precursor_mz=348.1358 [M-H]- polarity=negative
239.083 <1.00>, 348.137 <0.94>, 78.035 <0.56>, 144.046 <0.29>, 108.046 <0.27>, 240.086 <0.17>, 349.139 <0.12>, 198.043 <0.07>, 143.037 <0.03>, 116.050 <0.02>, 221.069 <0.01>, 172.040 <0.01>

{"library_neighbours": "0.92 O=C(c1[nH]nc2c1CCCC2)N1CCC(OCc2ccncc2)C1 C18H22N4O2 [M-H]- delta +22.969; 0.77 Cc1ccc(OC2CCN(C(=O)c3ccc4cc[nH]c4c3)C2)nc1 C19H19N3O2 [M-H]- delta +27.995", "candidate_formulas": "C20H19N3O3 (+1.2 ppm), C14H21F2N3O5 (-5.3 ppm), C9H25Cl2N7O3 (+10.0 ppm); 64 CHNOPSFCl formulas within 10 ppm", "formula": "C20H19N3O3", "smiles": "O=C(c1cccc2ccc(O)nc12)N1CCC(OCc2ccncc2)C1", "instrument": "Bruker timsTOF Pro 2", "collision_energy": "stepped 20/40/60 eV", "ccs": "182.2"}
